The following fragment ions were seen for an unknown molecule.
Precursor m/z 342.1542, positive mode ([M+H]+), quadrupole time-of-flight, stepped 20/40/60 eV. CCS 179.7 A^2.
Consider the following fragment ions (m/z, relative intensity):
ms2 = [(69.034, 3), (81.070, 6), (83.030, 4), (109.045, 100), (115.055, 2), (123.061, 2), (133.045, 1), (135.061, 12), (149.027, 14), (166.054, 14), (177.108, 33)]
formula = C17H24FNO3S
smiles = CC(CS(C)(=O)=O)C(=O)NC(c1ccccc1F)C1CCCC1
